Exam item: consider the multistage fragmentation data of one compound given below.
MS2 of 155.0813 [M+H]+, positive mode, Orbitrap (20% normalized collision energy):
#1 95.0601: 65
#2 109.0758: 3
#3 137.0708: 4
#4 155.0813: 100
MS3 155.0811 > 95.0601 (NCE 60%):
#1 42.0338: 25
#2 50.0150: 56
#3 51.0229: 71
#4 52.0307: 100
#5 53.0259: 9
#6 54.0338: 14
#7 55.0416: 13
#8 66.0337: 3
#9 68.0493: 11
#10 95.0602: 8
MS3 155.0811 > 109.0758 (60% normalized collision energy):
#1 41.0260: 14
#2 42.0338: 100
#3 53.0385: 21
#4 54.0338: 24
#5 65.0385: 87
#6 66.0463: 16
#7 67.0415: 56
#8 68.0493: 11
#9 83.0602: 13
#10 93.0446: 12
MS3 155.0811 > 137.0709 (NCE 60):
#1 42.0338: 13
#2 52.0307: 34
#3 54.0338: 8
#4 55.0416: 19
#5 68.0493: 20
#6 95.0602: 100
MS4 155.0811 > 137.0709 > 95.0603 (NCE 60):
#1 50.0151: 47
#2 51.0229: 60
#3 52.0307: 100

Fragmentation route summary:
C7H11N2O2+ -(C2H4O2)-> C5H7N2+
C7H11N2O2+ -(CH2O2)-> C6H9N2+
C7H11N2O2+ -(H2O)-> C7H9N2O+ -(C2H2O)-> C5H7N2+
formula	C7H10N2O2
smiles	Cn1nccc1CCC(=O)O
